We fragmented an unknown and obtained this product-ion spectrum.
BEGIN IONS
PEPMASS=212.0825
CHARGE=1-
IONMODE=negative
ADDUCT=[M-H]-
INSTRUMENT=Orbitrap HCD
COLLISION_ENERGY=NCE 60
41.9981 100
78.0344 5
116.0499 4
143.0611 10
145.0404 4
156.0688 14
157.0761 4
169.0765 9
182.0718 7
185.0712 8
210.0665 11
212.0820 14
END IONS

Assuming [M-H]-, what neutral mass results? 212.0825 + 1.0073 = 213.0898 Da.
We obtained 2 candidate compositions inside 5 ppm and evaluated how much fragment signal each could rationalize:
C12H11N3O -2.0 ppm, 100%
C7H11F4N3 +4.1 ppm, 0%
Fragment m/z 41.9981 (CNO-) is derivable from C12H11N3O only; C7H11F4N3 lacks the atoms for it.
The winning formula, C12H11N3O, shows a -2.0 ppm deviation and RDBE 9.
Interpreting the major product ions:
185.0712 C11H9N2O-, loss of hydrogen cyanide (CHN)
182.0718 C11H8N3-, loss of formaldehyde (CH2O)
169.0765 C11H9N2-, loss of isocyanic acid (CHNO)
156.0688 C10H8N2-, loss of C2H2NO
143.0611 C9H7N2-, loss of C3H3NO
78.0344 C5H4N-, loss of C7H6N2O
41.9981 CNO-, loss of C11H10N2; cyanate
Molecule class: Organoheterocyclic compounds / Pyrrolopyridines
Formula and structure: C12H11N3O; O=C1NCCc2[nH]c(-c3ccncc3)cc21
